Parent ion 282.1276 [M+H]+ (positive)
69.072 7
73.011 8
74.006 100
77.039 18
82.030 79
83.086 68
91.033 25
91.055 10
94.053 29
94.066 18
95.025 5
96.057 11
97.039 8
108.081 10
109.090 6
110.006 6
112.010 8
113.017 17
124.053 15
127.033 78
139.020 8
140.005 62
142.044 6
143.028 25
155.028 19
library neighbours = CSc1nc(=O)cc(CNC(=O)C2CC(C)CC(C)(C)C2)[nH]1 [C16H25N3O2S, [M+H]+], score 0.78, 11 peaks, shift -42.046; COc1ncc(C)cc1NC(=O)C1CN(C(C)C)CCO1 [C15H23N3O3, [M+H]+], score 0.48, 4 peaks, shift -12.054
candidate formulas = C13H19N3O2S (+1.9 ppm), C10H20FN3O3S (-2.2 ppm), C8H20ClN7S (+4.9 ppm), C14H20NO3P (+8.0 ppm); 20 CHNOPSFCl formulas within 10 ppm
formula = C13H19N3O2S
fragments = 143.028 C5H7N2OS+; 140.005 C5H4N2OS+; 127.033 C5H7N2S+; 83.086 C6H11+; 82.030 C4H4NO+
smiles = C=C(C)CC(C)C(=O)NCc1cc(=O)nc(SC)[nH]1
instrument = Bruker timsTOF Pro 2
collision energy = 60 eV
ccs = 164.8
